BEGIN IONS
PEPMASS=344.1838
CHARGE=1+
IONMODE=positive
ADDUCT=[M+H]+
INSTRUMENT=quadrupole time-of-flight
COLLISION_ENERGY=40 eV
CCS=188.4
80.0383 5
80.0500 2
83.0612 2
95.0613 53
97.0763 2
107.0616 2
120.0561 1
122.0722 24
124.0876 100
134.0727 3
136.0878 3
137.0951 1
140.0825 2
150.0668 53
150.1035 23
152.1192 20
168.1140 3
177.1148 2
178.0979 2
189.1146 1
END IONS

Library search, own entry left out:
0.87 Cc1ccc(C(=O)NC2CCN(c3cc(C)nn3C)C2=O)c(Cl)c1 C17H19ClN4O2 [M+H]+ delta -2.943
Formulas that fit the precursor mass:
C10H27Cl2N9 (-0.4 ppm), C13H30FN3O2S2 (+0.5 ppm), C18H24F3NO2 (+1.8 ppm), C16H21N7O2 (+2.5 ppm), C14H31FNO3PS (+5.5 ppm); 41 CHNOPSFCl formulas within 10 ppm
Molecular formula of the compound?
C16H21N7O2
Structure, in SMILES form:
Cc1cc(N2CCC(NC(=O)c3cnc(N(C)C)cn3)C2=O)n(C)n1
Identify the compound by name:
N-[1-(1,3-dimethyl-1H-pyrazol-5-yl)-2-oxopyrrolidin-3-yl]-5-(dimethylamino)pyrazine-2-carboxamide
